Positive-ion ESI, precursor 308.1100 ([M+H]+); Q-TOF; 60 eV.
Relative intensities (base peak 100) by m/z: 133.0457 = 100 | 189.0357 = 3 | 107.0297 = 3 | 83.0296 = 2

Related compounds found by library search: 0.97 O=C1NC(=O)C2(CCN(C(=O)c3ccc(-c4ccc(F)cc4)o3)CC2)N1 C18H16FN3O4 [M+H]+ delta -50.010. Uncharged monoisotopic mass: 307.1020. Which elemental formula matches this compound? C16H15F2NO3. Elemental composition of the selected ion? C16H16F2NO3+. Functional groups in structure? amide, alcohol, benzene ring, pyrrolidine, furan, aryl fluoride. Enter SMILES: O=C(c1ccc(-c2ccccc2F)o1)N1CC(F)CC1CO. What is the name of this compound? [(2S,4S)-4-fluoro-1-[5-(2-fluorophenyl)furan-2-carbonyl]pyrrolidin-2-yl]methanol.
